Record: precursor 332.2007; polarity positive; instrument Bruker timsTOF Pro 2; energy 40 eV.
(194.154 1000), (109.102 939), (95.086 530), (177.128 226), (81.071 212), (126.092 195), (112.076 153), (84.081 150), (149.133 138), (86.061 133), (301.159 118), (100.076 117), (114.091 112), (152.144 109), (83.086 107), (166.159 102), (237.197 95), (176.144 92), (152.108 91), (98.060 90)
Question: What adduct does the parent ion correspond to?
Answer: [M+H]+
Question: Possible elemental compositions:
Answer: C23H25NO (-0.6 ppm), C13H23F2N7O (+0.6 ppm), C15H29N3O3S (+1.4 ppm), C10H24F3N7O2 (-2.8 ppm), C11H28F2N5O2P (-4.4 ppm); 21 CHNOPSFCl formulas within 10 ppm
Question: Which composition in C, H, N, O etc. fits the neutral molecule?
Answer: C15H29N3O3S
Question: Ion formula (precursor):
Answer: C15H30N3O3S+
Question: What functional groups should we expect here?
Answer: sulfonamide; urea
Question: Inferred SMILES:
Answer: CNS(=O)(=O)CCNC(=O)N1CCCC2(CCCCC2)CC1
